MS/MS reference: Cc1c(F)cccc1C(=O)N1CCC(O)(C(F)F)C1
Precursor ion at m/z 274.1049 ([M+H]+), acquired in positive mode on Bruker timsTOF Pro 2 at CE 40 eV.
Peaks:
**intense** 137.0403 [C8H6FO+], 109.0451 [C7H6F+]
**moderate** 83.0296 [C5H4F+], 126.0348 [C6H5FNO+]
**faint** 73.0457 [C4H6F+], 92.0308 [C3H4F2N+], 136.0202 [C4H4F2NO2+], 164.0513 [C6H8F2NO2+]
Ion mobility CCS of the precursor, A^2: 156.1
